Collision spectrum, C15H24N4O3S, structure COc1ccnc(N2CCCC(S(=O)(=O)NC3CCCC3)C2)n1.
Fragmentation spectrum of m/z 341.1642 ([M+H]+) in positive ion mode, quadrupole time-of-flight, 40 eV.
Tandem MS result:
109.040 6
123.092 2
138.067 19
150.068 3
164.083 36
192.114 100
CCS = 176.4
